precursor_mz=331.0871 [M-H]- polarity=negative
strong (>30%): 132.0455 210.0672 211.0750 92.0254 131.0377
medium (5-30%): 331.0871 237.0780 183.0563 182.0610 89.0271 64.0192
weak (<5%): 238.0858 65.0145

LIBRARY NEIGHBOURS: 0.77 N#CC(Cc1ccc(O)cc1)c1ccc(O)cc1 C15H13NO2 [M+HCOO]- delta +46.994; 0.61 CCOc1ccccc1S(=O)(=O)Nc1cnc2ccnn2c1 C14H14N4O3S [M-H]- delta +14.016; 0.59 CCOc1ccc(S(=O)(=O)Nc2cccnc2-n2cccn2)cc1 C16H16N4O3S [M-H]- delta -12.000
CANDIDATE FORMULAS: C15H16N4O3S (+0.2 ppm), C11H21FO8S (+0.8 ppm), C10H20O12 (-3.3 ppm), C12H22F2O4S2 (+4.9 ppm); 41 CHNOPSFCl formulas within 5 ppm
FORMULA: C15H16N4O3S
PRECURSOR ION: C15H15N4O3S-
SMILES: CCOc1ccc(S(=O)(=O)Nc2cnc3ccnn3c2)cc1C
INSTRUMENT: Orbitrap ID-X, MSn scans merged into one pseudo-MS2
COLLISION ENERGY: merged NCE 20/40/45/60
